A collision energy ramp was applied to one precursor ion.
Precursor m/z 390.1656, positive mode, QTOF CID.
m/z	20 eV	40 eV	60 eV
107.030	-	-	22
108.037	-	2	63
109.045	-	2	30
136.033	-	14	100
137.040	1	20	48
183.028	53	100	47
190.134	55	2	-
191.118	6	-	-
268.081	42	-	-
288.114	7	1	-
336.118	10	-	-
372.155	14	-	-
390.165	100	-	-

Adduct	[M+H]+
Formula	C20H24FN3O2S
Smiles	CSCc1cc(C(=O)NC2CCOC2c2cnn(CC3CC3)c2)ccc1F
